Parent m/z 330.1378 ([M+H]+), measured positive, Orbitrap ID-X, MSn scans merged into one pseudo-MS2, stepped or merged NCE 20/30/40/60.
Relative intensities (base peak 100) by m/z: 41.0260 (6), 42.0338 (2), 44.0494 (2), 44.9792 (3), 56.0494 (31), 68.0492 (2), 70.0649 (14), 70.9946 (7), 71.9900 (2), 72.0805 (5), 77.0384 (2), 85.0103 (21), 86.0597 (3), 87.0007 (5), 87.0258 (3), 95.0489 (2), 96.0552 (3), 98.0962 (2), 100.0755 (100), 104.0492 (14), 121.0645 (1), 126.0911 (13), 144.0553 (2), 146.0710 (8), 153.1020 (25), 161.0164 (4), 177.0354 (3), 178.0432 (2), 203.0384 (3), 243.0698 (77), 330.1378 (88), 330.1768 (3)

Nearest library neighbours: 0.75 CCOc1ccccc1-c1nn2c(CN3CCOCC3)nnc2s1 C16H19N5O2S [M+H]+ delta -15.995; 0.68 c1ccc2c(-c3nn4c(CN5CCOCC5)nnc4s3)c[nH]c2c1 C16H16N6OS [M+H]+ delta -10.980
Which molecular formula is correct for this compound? C16H19N5OS
Annotated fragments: 243.0698 C12H11N4S+; 100.0755 C5H10NO+; 56.0494 C3H6N+
Which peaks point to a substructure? 100.0755 = methylene-morpholinium; 77.0384 = phenyl
Compute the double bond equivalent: 10
Propose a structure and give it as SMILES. c1ccc(-c2nnc3sc(CCCN4CCOCC4)nn23)cc1
